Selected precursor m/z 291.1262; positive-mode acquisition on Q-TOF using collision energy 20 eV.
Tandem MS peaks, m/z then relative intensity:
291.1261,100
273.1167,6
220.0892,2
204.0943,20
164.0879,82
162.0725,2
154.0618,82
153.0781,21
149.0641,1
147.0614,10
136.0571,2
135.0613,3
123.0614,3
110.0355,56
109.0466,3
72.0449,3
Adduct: [M+H]+
Formula: C14H15FN4O2
Smiles: Cn1ncc(C(=O)N2CCOC(c3ccccc3F)C2)n1
